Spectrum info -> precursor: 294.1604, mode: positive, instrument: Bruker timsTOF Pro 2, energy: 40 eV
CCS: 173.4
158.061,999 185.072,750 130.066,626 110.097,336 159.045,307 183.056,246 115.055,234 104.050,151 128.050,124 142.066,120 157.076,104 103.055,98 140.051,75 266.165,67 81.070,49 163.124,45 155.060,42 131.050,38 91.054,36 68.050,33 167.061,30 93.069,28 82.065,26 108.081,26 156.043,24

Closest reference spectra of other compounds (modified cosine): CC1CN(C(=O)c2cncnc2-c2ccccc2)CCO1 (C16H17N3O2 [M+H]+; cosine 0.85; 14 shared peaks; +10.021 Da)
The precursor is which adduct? [M+H]+
Formulas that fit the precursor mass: C18H19N3O (+1.1 ppm), C10H23N5O3S (+3.3 ppm), C16H24NO2P (-4.6 ppm), C17H24ClNO (-5.2 ppm), C14H25ClFNO2 (-9.1 ppm); 16 CHNOPSFCl formulas within 10 ppm
Best-fit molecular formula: C18H19N3O
The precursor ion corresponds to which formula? C18H20N3O+
Which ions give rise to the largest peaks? 185.072 C11H9N2O+, 183.056 C11H7N2O+, 159.045 C8H5N3O+, 110.097 C7H12N+, 104.050 C7H6N+
Functional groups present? amide; benzene ring; pyrrolidine; pyrimidine
Propose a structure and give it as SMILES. O=C(c1cncnc1-c1ccccc1)N1CCC(C2CC2)C1
What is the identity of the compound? 5-(3-cyclopropylpyrrolidine-1-carbonyl)-4-phenylpyrimidine
